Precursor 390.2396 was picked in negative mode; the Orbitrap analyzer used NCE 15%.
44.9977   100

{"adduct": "[M+HCOO]-", "candidate_formulas": "C20H31N3O2 (-0.7 ppm), C13H31N9S (-2.7 ppm), C17H32FN3O3 (-4.0 ppm); 7 CHNOPSFCl formulas within 5 ppm", "formula": "C20H31N3O2", "smiles": "CC1(O)CCCN(C(=O)NC2CCN(CCc3ccccc3)CC2)C1"}
